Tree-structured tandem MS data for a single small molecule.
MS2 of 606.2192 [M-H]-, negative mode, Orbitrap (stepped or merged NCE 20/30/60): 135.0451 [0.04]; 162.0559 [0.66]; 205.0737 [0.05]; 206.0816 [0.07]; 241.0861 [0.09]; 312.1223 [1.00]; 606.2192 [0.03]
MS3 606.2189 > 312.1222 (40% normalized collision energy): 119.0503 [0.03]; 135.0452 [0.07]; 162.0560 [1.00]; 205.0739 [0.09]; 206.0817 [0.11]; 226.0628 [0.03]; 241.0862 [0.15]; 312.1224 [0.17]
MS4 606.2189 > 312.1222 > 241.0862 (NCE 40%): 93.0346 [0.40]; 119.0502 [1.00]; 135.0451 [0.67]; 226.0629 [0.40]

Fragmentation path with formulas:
C29H36NO13- -(C11H18O9)-> C18H18NO4- -(C3H5NO)-> C15H13O3-
formula	C29H37NO13
class	Organoheterocyclic compounds > Isoquinolines and derivatives > Benzylisoquinolines
smiles	CC(=O)N1CCc2ccc(O)c(OC3OC(COC4OCC(O)(CO)C4O)C(O)C(O)C3O)c2C1Cc1ccc(O)cc1
